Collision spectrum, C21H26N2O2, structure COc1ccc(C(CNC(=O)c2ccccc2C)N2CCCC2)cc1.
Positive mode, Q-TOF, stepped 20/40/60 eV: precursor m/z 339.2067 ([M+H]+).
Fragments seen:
| Ion m/z | Abundance | annotation |
| ----- | ----- | ----- |
| 119.0497 | 100 | C8H7O+ |
| 91.0544 | 49 | C7H7+ |
| 268.1342 | 44 | C17H18NO2+ |
| 339.2071 | 3 | C21H27N2O2+ |
